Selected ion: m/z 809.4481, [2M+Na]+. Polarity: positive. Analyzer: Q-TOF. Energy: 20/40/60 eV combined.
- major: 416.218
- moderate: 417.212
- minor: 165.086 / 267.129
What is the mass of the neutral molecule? 393.2277
Neutral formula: C21H27N7O
Peak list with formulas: 416.218 C21H27N7NaO+
What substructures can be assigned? amide; pyridine; piperidine; pyrazole
Annotation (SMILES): Cc1nn(C)c2ncc(C(=O)N3CCCC(c4nnc5n4CCCCC5)C3)cc12
